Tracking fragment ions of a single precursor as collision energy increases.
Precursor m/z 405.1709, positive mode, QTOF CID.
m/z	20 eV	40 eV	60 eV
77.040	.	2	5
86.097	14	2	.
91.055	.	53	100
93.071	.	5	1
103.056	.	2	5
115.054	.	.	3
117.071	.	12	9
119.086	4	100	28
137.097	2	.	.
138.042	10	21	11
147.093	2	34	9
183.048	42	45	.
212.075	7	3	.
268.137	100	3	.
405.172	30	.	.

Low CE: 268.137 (C14H22NO2S+) most intense. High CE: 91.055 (C7H7+) most intense.
- The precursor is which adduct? [M+H]+
- Main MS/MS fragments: 268.137 C14H22NO2S+; 183.048 C9H11O2S+; 138.042 C4H4N5O+; 119.086 C9H11+; 117.071 C9H9+; 91.055 C7H7+; 86.097 C5H12N+
- What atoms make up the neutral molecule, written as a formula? C18H24N6O3S
- What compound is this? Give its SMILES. CC(C)CC(NS(=O)(=O)c1ccc(C(C)C)cc1)c1nc(-c2nnc[nH]2)no1
